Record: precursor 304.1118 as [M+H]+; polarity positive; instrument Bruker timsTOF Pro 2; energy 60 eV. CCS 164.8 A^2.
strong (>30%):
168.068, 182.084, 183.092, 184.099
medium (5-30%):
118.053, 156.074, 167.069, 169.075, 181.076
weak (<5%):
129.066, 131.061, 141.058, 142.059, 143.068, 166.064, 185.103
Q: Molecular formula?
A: C15H17N3O2S
Q: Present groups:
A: aniline nitrogen, sulfonamide, benzene ring, pyridine
Q: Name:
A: 2-{[3-(3-aminopyridin-2-yl)phenyl]methyl}-1lambda6,2-thiazolidine-1,1-dione
Q: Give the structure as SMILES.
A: Nc1cccnc1-c1cccc(CN2CCCS2(=O)=O)c1
